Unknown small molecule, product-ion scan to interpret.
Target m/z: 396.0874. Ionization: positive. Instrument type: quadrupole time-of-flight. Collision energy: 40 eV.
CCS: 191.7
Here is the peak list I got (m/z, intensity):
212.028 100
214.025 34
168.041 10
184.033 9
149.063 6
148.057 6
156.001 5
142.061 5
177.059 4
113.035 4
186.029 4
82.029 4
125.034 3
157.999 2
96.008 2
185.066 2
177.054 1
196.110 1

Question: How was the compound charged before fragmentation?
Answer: [M+H]+
Question: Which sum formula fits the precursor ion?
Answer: C16H16ClFN5O4+
Question: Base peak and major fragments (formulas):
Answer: 212.028 C10H8ClFNO+, 184.033 C9H8ClFN+, 168.041 C6H6N3O3+, 156.001 C7H4ClFN+, 149.063 C9H8FN+, 148.057 C9H7FN+, 142.061 C5H8N3O2+, 113.035 C4H5N2O2+
Question: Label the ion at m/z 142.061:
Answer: C5H8N3O2+
Question: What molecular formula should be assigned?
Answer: C16H15ClFN5O4
Question: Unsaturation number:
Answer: 11
Question: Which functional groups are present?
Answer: lactam; imide; urea; benzene ring; aryl fluoride; aryl chloride
Question: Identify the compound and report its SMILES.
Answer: O=C1NC(=O)C2(CN(C(=O)NC3CC(=O)N(c4ccc(Cl)c(F)c4)C3)C2)N1
